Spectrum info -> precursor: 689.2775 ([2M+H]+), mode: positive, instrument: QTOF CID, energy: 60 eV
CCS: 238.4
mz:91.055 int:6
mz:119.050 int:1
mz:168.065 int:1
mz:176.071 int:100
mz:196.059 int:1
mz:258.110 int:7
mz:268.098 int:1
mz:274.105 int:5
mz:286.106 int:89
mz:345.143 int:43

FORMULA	C16H19F3N2O3
FRAGMENTS	274.105 C13H15F3NO2+, 258.110 C13H15F3NO+
SMILES	CC(=O)NCc1ccc(C(=O)N2CCCC(O)(C(F)(F)F)C2)cc1
